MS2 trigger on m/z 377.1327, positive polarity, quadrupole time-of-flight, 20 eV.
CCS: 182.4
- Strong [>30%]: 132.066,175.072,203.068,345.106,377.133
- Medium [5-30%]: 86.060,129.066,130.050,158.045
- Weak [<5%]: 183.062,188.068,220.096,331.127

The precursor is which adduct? [M+H]+. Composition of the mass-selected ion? C16H20F3N2O5+. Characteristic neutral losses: CH4O (methanol) to 345.106. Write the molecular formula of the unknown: C16H19F3N2O5. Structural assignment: COCC(NC(=O)N1CCOC(C(=O)O)C1)c1cccc(C(F)(F)F)c1.
